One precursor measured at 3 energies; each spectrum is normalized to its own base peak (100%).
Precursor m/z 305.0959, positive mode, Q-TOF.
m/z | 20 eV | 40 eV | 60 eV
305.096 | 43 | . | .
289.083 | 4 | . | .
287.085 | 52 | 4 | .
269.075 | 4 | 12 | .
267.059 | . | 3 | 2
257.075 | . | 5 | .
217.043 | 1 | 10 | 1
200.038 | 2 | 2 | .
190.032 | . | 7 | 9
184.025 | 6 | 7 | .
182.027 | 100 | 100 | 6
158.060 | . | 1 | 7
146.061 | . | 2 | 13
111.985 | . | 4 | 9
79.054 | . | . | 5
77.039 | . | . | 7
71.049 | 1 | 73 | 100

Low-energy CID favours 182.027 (C8H8NO2S+), whereas high-energy CID favours 71.049 (C4H7O+).
ADDUCT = [M+H]+
FORMULA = C15H16N2O3S
SMILES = Cc1cccc(O)c1NC(=O)c1csc(C2CCCO2)n1
